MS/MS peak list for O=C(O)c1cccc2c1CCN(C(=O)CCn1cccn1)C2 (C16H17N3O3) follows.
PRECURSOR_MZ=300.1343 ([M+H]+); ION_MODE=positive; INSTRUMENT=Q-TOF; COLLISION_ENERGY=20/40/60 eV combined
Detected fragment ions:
mz,intensity,formula
69.045,8,C3H5N2+
91.055,9,C7H7+
103.055,4,C8H7+
105.070,3,C8H9+
115.055,22,C9H7+
117.069,25,C9H9+
119.050,5,C8H7O+
123.056,100,C6H7N2O+
130.066,9,C9H8N+
131.049,3,C9H7O+
131.073,4,C9H9N+
142.066,3,C10H8N+
158.061,7,C10H8NO+
160.076,12,C10H10NO+
161.059,17,C10H9O2+
176.071,9,C10H10NO2+
178.087,7,C10H12NO2+
214.087,17,C13H12NO2+
232.097,99,C13H14NO3+
300.135,13,C16H18N3O3+
Collision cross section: 172.1
